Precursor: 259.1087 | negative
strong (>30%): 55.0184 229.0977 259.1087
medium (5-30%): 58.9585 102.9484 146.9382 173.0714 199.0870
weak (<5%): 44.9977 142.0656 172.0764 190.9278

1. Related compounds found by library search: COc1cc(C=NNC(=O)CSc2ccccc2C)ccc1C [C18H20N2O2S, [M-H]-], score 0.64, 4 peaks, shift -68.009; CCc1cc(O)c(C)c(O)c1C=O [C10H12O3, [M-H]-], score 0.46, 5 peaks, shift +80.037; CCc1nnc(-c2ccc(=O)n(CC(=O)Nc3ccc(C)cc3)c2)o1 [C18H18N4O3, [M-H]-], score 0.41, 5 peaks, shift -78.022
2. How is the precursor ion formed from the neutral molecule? [M-H]-
3. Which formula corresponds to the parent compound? C14H16N2O3
4. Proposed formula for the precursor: C14H15N2O3-
5. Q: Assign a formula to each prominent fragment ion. 229.0977 C13H13N2O2-; 199.0870 C12H11N2O-; 173.0714 C10H9N2O-; 172.0764 C11H10NO-; 142.0656 C10H8N-; 55.0184 C3H3O-
6. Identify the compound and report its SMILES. CN1Cc2c(NC(=O)C3(C)COC3)cccc2C1=O
7. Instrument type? Orbitrap ID-X
8. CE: NCE 20/30/60 merged
